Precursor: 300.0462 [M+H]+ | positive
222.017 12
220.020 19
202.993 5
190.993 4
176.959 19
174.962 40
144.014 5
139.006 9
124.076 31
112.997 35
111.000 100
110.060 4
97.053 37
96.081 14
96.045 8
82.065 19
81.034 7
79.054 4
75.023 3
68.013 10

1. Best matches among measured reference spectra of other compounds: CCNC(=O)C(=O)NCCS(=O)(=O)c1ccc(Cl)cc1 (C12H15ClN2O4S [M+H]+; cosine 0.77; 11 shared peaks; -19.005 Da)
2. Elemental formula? C13H14ClNO3S
3. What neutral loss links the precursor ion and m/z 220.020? C5H4O
4. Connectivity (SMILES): C#CCCC(=O)NCCS(=O)(=O)c1ccc(Cl)cc1
5. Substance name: N-[2-(4-chlorobenzenesulfonyl)ethyl]pent-4-ynamide
6. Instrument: Bruker timsTOF Pro 2
7. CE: 40 eV
8. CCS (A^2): 166.3
